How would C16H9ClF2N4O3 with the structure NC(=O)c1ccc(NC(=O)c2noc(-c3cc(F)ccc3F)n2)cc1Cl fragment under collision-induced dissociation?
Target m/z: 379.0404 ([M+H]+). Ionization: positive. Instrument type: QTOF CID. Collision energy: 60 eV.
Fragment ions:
strong (>30%): 123.9954 179.9853
medium (5-30%): 113.0205 [C6H3F2+] 141.0174 151.9902
weak (<5%): 90.0342 [C6H4N+] 110.9999 115.0290 [C7H3N2+] 119.0360 126.0104 [C6H5ClN+] 141.0701 154.0059 179.0003 [C8H4ClN2O+]
